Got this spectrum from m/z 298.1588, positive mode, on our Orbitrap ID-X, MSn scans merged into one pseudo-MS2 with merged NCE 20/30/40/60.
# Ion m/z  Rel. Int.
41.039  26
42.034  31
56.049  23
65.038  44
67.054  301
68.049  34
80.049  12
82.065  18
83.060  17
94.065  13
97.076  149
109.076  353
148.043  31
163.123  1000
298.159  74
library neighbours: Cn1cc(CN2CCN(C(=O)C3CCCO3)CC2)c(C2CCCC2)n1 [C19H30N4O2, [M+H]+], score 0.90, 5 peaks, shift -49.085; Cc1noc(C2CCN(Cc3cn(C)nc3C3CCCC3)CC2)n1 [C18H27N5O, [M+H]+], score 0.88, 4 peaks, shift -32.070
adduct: [M+H]+
neutral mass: 297.1511
formula: C14H23N3O2S
fragments: 163.123 C10H15N2+, 109.076 C6H9N2+, 97.076 C5H9N2+, 67.054 C5H7+, 65.038 C5H5+
groups: sulfone, tertiary amine, pyrazole
smiles: Cn1cc(CN2CCS(=O)(=O)CC2)c(C2CCCC2)n1
